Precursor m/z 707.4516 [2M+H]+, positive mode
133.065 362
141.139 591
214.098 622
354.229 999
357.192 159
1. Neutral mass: 353.2216
2. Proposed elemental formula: C20H27N5O
3. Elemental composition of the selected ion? C40H55N10O2+
4. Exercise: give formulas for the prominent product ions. 354.229 C20H28N5O+; 214.098 C12H12N3O+; 141.139 C8H17N2+
5. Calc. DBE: 10
6. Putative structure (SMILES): Cc1nn(-c2ccccc2)c(C)c1NC(=O)N1CC2CCCN2CC1C
7. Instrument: Bruker timsTOF Pro 2
8. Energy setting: stepped 20/40/60 eV
9. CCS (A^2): 272.5
